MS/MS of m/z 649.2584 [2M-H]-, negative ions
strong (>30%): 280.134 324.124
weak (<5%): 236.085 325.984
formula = C19H19NO4
smiles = COc1cccc(-c2ccc(CNC(=O)C3(C(=O)O)CC3)cc2)c1
instrument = Bruker timsTOF Pro 2
collision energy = 20/40/60 eV combined
ccs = 246.2
